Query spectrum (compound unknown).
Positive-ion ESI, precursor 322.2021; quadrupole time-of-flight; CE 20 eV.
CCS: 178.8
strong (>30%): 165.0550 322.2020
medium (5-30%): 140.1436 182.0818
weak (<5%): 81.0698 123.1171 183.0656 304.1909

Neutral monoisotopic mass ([M+H]+): 322.2021 - 1.0073 = 321.1948 Da
15 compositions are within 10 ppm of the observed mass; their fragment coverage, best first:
C18H27NO4 +2.5 ppm, 100%
C16H29F2NOS +3.2 ppm, 91%
C13H28ClN5O2 +5.2 ppm, 25%
C11H27N7O2S +0.4 ppm, 24%
Fragment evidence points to C18H27NO4; deviation +2.5 ppm, 6 rings plus double bonds.
Consistent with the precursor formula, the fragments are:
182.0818 C9H12NO3+, loss of C9H16O
165.0550 C9H9O3+, loss of C9H19NO
140.1436 C9H18N+, loss of C9H10O4
123.1171 C9H15+, loss of C9H13NO4
Substructures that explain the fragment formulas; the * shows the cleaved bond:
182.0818 *NC(=O)c1cc(OC)ccc1OC
165.0550 *C(=O)c1cc(OC)ccc1OC
140.1436 *CCC(N*)C1CCCCC1
123.1171 *CCC(*)C1CCCCC1
Compound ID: N-(1-cyclohexyl-3-hydroxypropyl)-2,5-dimethoxybenzamide; molecular formula C18H27NO4; SMILES COc1ccc(OC)c(C(=O)NC(CCO)C2CCCCC2)c1
